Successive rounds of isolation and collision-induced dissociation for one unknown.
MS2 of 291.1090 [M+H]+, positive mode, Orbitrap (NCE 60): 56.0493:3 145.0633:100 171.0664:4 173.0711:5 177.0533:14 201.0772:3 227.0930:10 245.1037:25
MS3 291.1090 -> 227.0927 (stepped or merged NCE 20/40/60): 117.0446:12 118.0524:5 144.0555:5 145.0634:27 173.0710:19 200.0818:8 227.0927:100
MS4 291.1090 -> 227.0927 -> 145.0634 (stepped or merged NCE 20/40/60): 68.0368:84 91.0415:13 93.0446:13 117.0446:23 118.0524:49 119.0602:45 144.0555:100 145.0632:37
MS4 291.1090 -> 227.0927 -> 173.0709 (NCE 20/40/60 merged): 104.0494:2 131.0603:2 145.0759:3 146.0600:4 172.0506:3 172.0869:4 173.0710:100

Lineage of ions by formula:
C13H15N4O4+ -(CH4O3)-> C12H11N4O+ -(C4H4NO)-> C8H7N3+
C13H15N4O4+ -(CH4O3)-> C12H11N4O+ -(C2H2N2)-> C10H9N2O+
MolecularFormula:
C13H14N4O4
Structure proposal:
CC(O)(CNC(=O)c1ccc(-n2ccnc2)nc1)C(=O)O
